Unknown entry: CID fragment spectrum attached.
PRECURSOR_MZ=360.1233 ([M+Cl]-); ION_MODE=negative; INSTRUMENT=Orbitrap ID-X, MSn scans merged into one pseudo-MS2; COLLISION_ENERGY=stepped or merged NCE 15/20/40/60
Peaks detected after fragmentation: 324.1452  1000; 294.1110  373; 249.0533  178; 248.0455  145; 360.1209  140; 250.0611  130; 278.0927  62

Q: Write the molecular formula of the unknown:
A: C17H19N5O2
Q: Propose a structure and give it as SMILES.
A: NCCNc1ccc(NCCN)c2c1C(=O)c1ccncc1C2=O
Q: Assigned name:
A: Pixantrone
